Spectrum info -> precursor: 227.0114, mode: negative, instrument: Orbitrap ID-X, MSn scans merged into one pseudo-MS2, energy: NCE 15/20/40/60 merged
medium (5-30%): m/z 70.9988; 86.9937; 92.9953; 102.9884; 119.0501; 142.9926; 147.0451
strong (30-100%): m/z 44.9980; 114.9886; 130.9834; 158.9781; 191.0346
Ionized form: [M+Cl]-. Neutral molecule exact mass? 192.0423. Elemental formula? C10H8O4. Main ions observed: 191.0346 C10H7O4-; 147.0451 C9H7O2-; 119.0501 C8H7O-. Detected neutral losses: ClH (hydrogen chloride) to 191.0346. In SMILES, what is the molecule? Cc1cc(=O)oc2cc(O)c(O)cc12. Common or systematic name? 4-Methylesculetin.
